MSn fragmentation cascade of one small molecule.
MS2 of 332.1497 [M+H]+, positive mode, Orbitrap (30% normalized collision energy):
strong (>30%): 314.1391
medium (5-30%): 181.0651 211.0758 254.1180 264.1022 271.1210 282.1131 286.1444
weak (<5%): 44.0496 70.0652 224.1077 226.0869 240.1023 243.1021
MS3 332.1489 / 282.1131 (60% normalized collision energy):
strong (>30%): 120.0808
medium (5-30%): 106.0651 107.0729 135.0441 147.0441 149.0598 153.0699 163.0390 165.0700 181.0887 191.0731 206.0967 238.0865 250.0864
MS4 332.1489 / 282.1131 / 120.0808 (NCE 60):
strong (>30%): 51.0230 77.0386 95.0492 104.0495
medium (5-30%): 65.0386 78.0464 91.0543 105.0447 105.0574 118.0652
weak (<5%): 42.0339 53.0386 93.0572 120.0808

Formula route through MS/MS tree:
C18H22NO5+, minus CH6O2 gives C17H16NO3+, minus C9H6O3 gives C8H10N+
Elemental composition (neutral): C18H21NO5
Compound: Tazettine
Compound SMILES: O1COc2cc3c(cc21)C12C=CC(OC)CC1N(C)CC2(O)OC3
Which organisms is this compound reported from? Lycoris radiata, Hippeastrum puniceum and others
